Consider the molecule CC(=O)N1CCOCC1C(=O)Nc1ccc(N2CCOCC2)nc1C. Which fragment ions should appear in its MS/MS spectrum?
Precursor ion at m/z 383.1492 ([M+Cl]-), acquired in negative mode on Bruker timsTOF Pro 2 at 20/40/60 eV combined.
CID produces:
  347.172/1.000 "C17H23N4O4-"
  305.162/0.867 "C15H21N4O3-"
  192.115/0.215 "C10H14N3O-"
CCS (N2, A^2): 199.1
